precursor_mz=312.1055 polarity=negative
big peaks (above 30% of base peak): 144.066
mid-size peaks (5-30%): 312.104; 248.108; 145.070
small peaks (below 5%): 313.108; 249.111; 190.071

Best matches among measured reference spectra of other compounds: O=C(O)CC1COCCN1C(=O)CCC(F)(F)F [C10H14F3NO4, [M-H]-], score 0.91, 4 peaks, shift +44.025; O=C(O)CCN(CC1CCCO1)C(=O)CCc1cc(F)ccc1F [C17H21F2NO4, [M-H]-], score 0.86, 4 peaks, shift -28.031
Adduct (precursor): [M-H]-
Which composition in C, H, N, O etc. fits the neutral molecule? C15H17F2NO4
Main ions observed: 248.108 C14H15FNO2-; 144.066 C6H10NO3-
SMILES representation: O=C(O)CC1COCCN1C(=O)CCc1cccc(F)c1F
Title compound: 2-{4-[3-(2,3-difluorophenyl)propanoyl]morpholin-3-yl}acetic acid
MS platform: Bruker timsTOF Pro 2
Energy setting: 20 eV
CCS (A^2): 252.6
